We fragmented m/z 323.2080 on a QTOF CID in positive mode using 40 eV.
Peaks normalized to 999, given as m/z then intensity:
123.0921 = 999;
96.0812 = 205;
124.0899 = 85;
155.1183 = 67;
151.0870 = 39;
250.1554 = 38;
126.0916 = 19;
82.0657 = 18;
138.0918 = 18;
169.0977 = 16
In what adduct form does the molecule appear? [M+H]+. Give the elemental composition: C16H26N4O3. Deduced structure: CNC(=O)CC1(O)CCCN(C(=O)Cc2c(C)nn(C)c2C)C1. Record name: 2-{3-hydroxy-1-[2-(1,3,5-trimethyl-1H-pyrazol-4-yl)acetyl]piperidin-3-yl}-N-methylacetamide.
